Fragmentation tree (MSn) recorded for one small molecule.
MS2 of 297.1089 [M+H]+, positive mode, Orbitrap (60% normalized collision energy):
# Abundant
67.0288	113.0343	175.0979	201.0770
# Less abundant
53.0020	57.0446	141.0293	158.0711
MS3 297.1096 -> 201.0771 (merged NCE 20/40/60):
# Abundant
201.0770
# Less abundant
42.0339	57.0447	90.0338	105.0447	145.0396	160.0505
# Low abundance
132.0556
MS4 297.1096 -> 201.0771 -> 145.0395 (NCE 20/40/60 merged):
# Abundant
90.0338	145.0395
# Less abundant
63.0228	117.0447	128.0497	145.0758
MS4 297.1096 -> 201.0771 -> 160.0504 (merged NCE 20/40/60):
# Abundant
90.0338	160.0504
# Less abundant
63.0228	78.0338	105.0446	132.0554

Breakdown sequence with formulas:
C14H13N6O2+ -(C4H4N2O)-> C10H9N4O+ -(C2H4N2)-> C8H5N2O+
C14H13N6O2+ -(C4H4N2O)-> C10H9N4O+ -(C2H3N)-> C8H6N3O+
- Assigned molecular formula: C14H12N6O2
- Canonical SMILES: Cc1nc(-c2cccc(NC(=O)c3ccc(=O)[nH]n3)c2)n[nH]1
